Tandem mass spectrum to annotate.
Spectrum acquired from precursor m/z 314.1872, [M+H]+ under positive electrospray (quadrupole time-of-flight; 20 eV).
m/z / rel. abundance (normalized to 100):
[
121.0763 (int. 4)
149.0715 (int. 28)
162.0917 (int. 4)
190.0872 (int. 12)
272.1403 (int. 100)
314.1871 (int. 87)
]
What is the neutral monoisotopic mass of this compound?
313.1790
Annotated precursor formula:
C18H24N3O2+
Determine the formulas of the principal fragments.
272.1403 C15H18N3O2+; 190.0872 C11H12NO2+; 149.0715 C8H9N2O+
Fragment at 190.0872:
C11H12NO2+
Which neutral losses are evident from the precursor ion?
C3H6 (propene) to 272.1403
Molecular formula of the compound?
C18H23N3O2
Rings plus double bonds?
9
functional_groups:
amide, benzene ring, pyrazole
SMILES:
c1cc(N(C)C(=O)C2CC2c2cnn(C)c2)ccc1OC(C)C
